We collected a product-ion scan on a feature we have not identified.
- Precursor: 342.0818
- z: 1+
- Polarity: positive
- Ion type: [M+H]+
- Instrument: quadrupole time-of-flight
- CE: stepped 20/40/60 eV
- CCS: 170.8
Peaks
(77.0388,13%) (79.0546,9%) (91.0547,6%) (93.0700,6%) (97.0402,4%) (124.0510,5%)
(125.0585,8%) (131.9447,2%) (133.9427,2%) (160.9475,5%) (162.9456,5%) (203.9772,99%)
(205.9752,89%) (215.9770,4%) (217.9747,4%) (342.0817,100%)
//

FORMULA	C14H20BrN3O2
SMILES	Cn1ncc(NCC2(CO)CC3(CCC3)C2)c(Br)c1=O
NAME	4-bromo-5-({[2-(hydroxymethyl)spiro[3.3]heptan-2-yl]methyl}amino)-2-methyl-2,3-dihydropyridazin-3-one
